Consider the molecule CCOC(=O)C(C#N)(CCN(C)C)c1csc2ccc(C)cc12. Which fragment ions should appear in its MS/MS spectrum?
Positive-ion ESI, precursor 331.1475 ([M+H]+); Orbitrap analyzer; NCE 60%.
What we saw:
44.0494 32 C2H6N+
44.9793 9
45.0572 11 C2H7N+
58.0650 33 C3H8N+
143.0856 21
148.0343 51 C9H8S+
161.0422 22
171.0267 18 C11H7S+
172.0344 100
173.0423 16
175.0580 23
185.0423 63 C12H9S+
186.0502 14 C12H10S+
187.0579 55 C12H11S+
213.0374 10 C13H9OS+
231.0480 25 C13H11O2S+
